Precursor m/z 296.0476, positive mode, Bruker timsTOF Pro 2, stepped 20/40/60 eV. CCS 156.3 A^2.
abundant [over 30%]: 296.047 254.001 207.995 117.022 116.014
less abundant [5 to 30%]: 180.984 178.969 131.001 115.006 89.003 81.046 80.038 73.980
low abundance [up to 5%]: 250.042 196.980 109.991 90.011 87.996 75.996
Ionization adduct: [M+H]+
Candidate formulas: C8H12ClFN5O2P (+0.7 ppm), C9H14ClN3O4S (+3.3 ppm), C6H9F4N3O6 (-8.2 ppm); 60 CHNOPSFCl formulas within 10 ppm
What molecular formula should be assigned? C9H14ClN3O4S
MS2 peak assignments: 254.001 C6H9ClN3O4S+, 207.995 C5H7ClN3O2S+, 178.969 C4H4ClN2O2S+, 117.022 C4H6ClN2+, 80.038 C4H4N2+
What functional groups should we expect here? carboxylic acid; sulfonamide; pyrazole; aryl chloride
Canonical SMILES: CC(C)N(CC(=O)O)S(=O)(=O)c1c(Cl)cnn1C
